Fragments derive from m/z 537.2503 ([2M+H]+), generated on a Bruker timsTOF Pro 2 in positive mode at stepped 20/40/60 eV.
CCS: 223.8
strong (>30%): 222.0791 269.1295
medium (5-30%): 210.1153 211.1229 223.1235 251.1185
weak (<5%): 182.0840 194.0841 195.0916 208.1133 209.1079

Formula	C16H16N2O2
Smiles	CCn1c2ccccc2c2cc(NC(=O)CO)ccc21
